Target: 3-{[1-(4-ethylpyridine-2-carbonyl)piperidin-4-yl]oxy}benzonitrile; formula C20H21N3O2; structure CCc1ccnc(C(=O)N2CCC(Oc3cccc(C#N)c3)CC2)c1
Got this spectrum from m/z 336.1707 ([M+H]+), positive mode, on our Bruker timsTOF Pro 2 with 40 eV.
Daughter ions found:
> 30 %: 106.0658 [C7H8N+]
5–30 %: 79.0549 [C6H7+]; 134.0604 [C8H8NO+]
≤ 5 %: 77.0392 [C6H5+]; 124.0761; 163.0871 [C9H11N2O+]
